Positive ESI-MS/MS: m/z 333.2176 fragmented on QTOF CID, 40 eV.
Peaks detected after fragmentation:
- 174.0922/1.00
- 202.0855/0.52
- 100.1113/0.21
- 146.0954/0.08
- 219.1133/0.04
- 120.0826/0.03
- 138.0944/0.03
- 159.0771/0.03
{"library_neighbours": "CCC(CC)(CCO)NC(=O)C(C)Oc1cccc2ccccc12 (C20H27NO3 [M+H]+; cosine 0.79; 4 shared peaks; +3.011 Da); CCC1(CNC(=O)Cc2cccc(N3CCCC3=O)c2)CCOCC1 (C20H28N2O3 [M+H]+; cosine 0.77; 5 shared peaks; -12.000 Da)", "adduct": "[M+H]+", "formula": "C19H28N2O3", "fragments": "219.1133 C12H15N2O2+, 202.0855 C12H12NO2+, 174.0922 C11H12NO+, 146.0954 C10H12N+, 120.0826 C8H10N+, 100.1113 C6H14N+", "smiles": "CCC(CC)(CNC(=O)Cc1cccc(N2CCCC2=O)c1)OC"}
